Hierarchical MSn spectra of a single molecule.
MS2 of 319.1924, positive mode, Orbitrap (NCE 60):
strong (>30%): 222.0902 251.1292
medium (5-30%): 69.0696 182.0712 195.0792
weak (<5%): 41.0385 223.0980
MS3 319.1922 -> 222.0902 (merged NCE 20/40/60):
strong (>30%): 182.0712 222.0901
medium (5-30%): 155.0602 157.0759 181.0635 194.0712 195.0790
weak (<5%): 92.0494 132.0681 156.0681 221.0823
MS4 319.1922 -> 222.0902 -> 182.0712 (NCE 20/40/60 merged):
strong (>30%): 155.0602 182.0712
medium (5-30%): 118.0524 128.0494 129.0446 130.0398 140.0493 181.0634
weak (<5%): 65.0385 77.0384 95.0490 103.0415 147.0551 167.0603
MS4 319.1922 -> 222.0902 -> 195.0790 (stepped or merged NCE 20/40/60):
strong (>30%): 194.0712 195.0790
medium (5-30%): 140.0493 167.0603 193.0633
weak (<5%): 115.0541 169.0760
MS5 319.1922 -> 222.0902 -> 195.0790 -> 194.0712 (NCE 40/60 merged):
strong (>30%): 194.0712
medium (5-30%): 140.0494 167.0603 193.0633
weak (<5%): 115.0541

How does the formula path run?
C20H23N4+ -(C7H13)-> C13H10N4+ -(C2H2N)-> C11H8N3+
C20H23N4+ -(C7H13)-> C13H10N4+ -(CHN)-> C12H9N3+ -(H)-> C12H8N3+
What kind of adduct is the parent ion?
[M+H]+
Molecular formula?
C20H22N4
Suggested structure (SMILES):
CCCc1cc(NC2CCCC2)n2c(nc3ccccc32)c1C#N
